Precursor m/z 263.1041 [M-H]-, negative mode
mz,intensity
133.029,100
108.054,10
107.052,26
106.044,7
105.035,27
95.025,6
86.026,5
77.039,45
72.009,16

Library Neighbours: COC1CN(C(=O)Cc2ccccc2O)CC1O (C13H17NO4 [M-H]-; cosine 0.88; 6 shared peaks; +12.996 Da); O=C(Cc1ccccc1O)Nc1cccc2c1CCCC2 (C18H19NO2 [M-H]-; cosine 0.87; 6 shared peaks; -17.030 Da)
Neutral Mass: 264.1110
Candidate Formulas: C13H22ClFS (-0.4 ppm), C13H16N2O4 (+1.4 ppm), C16H15F3 (-4.6 ppm), C7H17N6O3P (+5.3 ppm); 17 CHNOPSFCl formulas within 10 ppm
Formula: C13H16N2O4
Smiles: NC(=O)C1CN(C(=O)Cc2ccccc2O)CCO1
Instrument: Bruker timsTOF Pro 2
Collision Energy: 60 eV
Ccs: 153.9
